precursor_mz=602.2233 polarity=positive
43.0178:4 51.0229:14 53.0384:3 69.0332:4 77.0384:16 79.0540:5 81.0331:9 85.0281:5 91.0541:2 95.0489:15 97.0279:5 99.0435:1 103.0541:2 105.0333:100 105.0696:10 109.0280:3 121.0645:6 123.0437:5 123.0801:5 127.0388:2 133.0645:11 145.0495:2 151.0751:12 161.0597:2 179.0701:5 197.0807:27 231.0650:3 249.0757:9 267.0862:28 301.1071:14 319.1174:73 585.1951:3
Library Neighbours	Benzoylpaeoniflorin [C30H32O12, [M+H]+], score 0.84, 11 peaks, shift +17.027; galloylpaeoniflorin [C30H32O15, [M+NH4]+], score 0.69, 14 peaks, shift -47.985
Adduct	[M+NH4]+
Neutral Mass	584.1894
Candidate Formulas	C30H32O12 (+0.2 ppm), C25H39Cl2FN2O6S (+0.8 ppm), C27H38ClN2O6PS (+3.1 ppm), C22H43Cl2O11P (-4.3 ppm), C28H31F3O10 (+4.4 ppm); 366 CHNOPSFCl formulas within 5 ppm
Formula	C30H32O12
Rdbe	15
Class	Lipids and lipid-like molecules > Prenol lipids
Np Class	Terpenoids > Monoterpenoids
Smiles	CC12CC(O)C3CC1(OC1OC(COC(=O)c4ccccc4)C(O)C(O)C1O)C3(COC(=O)c1ccccc1)C(=O)O2
Name	Benzoylalbiflorin
Main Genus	Paeonia
Instrument	Orbitrap ID-X, MSn scans merged into one pseudo-MS2
Collision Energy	merged NCE 15/20/40/60
